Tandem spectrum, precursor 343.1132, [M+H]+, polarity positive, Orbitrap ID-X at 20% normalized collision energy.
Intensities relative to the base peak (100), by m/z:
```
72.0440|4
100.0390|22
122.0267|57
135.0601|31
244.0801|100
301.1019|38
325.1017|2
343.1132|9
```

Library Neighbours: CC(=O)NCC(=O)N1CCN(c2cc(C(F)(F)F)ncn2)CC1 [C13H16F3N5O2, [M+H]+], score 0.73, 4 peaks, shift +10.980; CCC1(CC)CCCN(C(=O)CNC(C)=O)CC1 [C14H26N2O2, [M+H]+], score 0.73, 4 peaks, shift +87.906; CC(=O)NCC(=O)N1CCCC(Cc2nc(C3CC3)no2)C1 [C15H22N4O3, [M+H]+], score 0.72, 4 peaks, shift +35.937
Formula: C15H19FN2O4S
Neutral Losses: C2H2O (ketene) to 301.1019
Smiles: CC(=O)NCC(=O)N1CCC(c2ccccc2F)S(=O)(=O)CC1
